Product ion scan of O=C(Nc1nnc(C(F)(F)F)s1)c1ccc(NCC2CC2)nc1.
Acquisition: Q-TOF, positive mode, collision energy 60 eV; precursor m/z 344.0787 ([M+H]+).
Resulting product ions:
m/e | I(rel)
78.0347 | 606
85.9705 | 228
91.0300 | 259
93.0457 | 706
105.0454 | 195
106.0530 | 283
118.0531 | 239
119.0612 | 279
121.0403 | 999
133.0410 | 277
195.9797 | 765
273.0059 | 519
